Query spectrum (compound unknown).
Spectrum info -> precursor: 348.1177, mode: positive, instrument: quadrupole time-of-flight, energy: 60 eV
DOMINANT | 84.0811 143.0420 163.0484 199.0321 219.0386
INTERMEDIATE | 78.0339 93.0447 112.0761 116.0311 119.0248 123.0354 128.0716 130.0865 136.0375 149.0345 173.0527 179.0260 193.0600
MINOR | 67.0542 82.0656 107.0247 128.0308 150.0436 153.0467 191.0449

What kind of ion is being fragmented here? [M+H]+
Give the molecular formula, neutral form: C14H16F3N3O4
Deduced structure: O=C(O)C1CCCN(C(=O)Nc2cccn(CC(F)(F)F)c2=O)C1
